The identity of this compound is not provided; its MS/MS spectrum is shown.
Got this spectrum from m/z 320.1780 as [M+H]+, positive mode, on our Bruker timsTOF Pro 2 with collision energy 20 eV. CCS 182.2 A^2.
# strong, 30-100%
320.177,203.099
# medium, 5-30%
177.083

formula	C17H22FN3O2
groups	amide, benzene ring, pyrazole, aryl fluoride
smiles	C(OC(C)C)C(=O)NC(C)c1cnn(-c2ccc(F)cc2)c1C
